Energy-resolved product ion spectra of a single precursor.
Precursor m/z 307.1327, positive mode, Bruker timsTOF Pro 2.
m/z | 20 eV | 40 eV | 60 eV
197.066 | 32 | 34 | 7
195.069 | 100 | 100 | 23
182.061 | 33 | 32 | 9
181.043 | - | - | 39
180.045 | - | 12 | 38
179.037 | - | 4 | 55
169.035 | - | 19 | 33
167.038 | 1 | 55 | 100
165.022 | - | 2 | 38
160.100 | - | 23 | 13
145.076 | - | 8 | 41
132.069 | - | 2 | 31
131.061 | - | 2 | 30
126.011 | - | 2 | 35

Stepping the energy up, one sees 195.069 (C10H12ClN2+) lose its lead to 167.038 (C8H8ClN2+).
1. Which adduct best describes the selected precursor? [M+H]+
2. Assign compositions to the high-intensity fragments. 195.069 C10H12ClN2+; 179.037 C9H8ClN2+; 167.038 C8H8ClN2+; 165.022 C8H6ClN2+; 160.100 C10H12N2+; 145.076 C9H9N2+; 132.069 C8H8N2+; 131.061 C8H7N2+
3. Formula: C15H19ClN4O
4. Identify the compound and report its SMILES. CC(C)c1nnc(CN2CCN(C)c3cc(Cl)ccc32)o1
